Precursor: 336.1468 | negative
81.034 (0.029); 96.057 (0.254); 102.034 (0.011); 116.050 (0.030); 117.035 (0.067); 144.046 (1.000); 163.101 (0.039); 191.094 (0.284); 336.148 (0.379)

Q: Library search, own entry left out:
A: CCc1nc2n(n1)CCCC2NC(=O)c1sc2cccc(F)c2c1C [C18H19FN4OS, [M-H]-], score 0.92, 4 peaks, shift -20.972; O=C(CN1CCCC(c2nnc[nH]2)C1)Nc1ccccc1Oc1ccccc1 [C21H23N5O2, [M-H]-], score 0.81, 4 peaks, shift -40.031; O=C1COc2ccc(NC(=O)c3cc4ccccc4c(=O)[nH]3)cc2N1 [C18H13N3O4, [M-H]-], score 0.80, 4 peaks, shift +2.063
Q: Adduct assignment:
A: [M-H]-
Q: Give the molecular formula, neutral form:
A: C18H19N5O2
Q: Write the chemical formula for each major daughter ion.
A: 191.094 C9H11N4O-, 144.046 C9H6NO-, 96.057 C4H6N3-
Q: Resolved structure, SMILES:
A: CCc1nc2n(n1)CCCC2NC(=O)c1cnc(-c2ccccc2)o1
Q: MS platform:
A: Bruker timsTOF Pro 2
Q: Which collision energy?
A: stepped 20/40/60 eV
Q: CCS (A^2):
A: 191.8
